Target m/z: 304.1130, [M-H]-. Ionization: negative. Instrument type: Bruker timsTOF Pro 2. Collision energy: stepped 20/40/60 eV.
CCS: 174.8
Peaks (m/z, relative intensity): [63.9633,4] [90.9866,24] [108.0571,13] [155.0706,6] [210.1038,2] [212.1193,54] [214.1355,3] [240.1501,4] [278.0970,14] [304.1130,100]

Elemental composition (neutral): C15H19N3O2S. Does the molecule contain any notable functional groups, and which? benzene ring. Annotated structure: O=S1(=O)CCc2nnc(CCCc3ccccc3)n2CC1. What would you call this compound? 3-(3-phenylpropyl)-5H,6H,8H,9H-7lambda6-[1,2,4]triazolo[4,3-d][1,4]thiazepine-7,7-dione.
